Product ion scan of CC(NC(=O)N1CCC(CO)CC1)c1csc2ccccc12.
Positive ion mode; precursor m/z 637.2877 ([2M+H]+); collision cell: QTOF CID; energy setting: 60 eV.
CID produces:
(98.098 7)(C6H12N+) (99.081 3)(C6H11O+) (116.107 6)(C6H14NO+) (124.077 8)(C7H10NO+) (142.087 91)(C7H12NO2+) (159.114 14)(C7H15N2O2+) (161.043 100)(C10H9S+) (185.132 3)
